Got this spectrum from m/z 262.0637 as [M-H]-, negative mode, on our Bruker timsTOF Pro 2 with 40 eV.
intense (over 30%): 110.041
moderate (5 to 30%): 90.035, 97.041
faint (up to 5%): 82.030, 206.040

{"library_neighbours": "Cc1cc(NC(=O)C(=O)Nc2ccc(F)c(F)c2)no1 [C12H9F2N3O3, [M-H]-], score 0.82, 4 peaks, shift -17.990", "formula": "C12H10FN3O3", "precursor_ion": "C12H9FN3O3-", "smiles": "Cc1conc1NC(=O)C(=O)Nc1cccc(F)c1"}
